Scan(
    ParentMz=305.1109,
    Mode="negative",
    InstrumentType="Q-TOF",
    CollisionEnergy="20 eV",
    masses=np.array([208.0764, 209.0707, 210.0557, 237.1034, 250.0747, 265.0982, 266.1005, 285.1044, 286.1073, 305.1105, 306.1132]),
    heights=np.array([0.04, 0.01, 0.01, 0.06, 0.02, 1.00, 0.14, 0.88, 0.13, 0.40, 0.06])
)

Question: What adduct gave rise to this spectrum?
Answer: [M-H]-
Question: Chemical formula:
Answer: C16H16F2N2O2
Question: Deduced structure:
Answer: Cc1[nH]c(=O)c(C(=O)N(C)CC(F)F)cc1-c1ccccc1
